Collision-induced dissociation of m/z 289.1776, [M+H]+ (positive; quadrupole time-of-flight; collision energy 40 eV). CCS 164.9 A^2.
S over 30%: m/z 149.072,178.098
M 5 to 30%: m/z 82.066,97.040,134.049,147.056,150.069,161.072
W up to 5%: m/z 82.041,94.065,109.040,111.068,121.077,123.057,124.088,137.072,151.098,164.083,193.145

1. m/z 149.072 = C8H9N2O+
2. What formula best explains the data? C14H20N6O
3. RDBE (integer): 8
4. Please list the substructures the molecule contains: tertiary amine; pyrrolidine
5. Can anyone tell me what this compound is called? 6-(1-{[1-(propan-2-yl)-1H-1,2,4-triazol-5-yl]methyl}pyrrolidin-2-yl)pyridazin-3-ol
6. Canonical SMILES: CC(C)n1ncnc1CN1CCCC1c1ccc(O)nn1
